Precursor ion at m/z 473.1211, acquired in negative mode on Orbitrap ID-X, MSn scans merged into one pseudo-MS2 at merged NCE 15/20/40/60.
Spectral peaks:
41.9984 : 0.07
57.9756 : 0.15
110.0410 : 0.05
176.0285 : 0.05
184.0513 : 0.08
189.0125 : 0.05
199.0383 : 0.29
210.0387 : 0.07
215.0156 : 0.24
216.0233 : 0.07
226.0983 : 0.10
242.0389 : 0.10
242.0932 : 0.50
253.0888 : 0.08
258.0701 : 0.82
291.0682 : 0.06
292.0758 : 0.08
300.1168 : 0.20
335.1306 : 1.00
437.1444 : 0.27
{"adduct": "[M+Cl]-", "formula": "C23H23FN4O2S", "smiles": "C12=NC(C(C)C)C(=O)N1C(SC(CC)C(=O)Nc1ccc(F)cc1)=Nc1ccccc12"}
